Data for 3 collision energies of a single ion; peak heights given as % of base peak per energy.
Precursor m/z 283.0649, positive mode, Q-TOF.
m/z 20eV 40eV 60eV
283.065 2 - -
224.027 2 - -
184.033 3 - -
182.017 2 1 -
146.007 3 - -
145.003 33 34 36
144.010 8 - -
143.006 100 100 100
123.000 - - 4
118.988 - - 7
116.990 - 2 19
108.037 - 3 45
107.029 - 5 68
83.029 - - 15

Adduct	[M+H]+
Fragments	143.006 C7H5ClF+, 108.037 C7H5F+, 107.029 C7H4F+
Formula	C13H12ClFN2O2
Smiles	C(c1c(F)cccc1Cl)N(C)C(=O)c1cc(C)on1
